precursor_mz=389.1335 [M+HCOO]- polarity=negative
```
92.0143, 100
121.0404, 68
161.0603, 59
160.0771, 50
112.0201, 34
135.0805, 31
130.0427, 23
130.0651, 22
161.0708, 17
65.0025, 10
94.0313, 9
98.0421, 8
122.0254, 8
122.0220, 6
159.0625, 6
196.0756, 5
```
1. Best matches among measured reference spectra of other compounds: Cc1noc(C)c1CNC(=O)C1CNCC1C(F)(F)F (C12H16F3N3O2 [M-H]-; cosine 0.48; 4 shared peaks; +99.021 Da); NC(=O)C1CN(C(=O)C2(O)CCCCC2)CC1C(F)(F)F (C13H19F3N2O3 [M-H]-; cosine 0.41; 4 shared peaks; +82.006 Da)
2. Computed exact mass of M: 344.1348
3. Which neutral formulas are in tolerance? C18H23ClF2O2 (-0.5 ppm), C16H19F3N2O3 (+1.5 ppm), C14H24F3O4P (-3.3 ppm), C11H22F2N4O4S (+6.7 ppm); 70 CHNOPSFCl formulas within 10 ppm
4. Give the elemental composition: C16H19F3N2O3
5. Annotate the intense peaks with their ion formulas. 161.0603 C10H9O2-; 160.0771 C10H10NO-; 121.0404 C6H5N2O-; 112.0201 C5H3FNO-; 92.0143 C5H2NO-
6. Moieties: amide, methoxy, benzene ring, pyrrolidine, trifluoromethyl
7. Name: (3S,4S)-1-{2-[3-(methoxymethyl)phenyl]acetyl}-4-(trifluoromethyl)pyrrolidine-3-carboxamide
8. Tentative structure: COCc1cccc(CC(=O)N2CC(C(N)=O)C(C(F)(F)F)C2)c1
9. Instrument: Bruker timsTOF Pro 2
10. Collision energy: 60 eV
11. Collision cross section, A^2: 183.1
